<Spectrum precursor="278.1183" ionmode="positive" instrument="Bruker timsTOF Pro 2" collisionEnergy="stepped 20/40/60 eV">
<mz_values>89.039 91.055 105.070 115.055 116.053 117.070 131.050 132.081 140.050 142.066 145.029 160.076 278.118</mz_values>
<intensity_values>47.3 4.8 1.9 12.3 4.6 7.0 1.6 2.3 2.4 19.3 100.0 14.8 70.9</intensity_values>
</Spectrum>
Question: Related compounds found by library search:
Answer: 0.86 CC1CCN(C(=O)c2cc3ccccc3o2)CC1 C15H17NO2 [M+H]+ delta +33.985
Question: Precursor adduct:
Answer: [M+H]+
Question: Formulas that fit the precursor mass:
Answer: C12H21Cl2N3 (-0.8 ppm), C7H18ClF2N5O2 (-2.5 ppm), C18H15NO2 (+2.7 ppm), C10H19F4NOS (-4.8 ppm), C7H17F2N3O6 (+9.0 ppm); 23 CHNOPSFCl formulas within 10 ppm
Question: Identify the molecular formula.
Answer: C18H15NO2
Question: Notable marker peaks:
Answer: 91.055 = benzyl/tropylium
Question: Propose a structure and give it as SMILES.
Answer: O=C(c1cc2ccccc2o1)N1CCc2ccccc2C1
